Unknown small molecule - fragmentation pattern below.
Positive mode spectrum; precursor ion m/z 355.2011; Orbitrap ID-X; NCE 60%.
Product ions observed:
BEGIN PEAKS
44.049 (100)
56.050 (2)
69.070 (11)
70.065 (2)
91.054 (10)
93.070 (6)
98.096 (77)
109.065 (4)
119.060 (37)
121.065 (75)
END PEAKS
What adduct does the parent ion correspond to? [M+H]+
Neutral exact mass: 354.1943
Calculated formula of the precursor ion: C21H27N2O3+
Assigned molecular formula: C21H26N2O3
Rings/DBs: 10
SMILES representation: COc1ccccc1CC(=O)N1CCCC(COc2cccc(C)n2)C1
